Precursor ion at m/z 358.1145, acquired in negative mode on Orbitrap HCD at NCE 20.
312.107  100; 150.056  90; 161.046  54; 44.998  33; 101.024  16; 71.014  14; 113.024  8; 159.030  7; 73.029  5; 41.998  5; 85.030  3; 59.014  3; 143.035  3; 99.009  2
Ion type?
[M+HCOO]-
Formula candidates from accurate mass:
C14H19NO7 (+0.5 ppm), C11H19F3N3O2P (-1.3 ppm), C15H15N5O3 (-3.8 ppm); 19 CHNOPSFCl formulas within 5 ppm
State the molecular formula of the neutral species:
C14H19NO7
Molecular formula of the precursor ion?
C15H20NO9-
Degree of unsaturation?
6
Compound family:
Fatty Acyls / Fatty acyl glycosides
Annotated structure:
NC(=O)C(OC1OC(CO)C(O)C(O)C1O)c1ccccc1
Can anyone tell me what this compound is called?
(2R)-2-phenyl-2-[(2S,3R,4S,5S,6R)-3,4,5-trihydroxy-6-(hydroxymethyl)oxan-2-yl]oxyacetamide
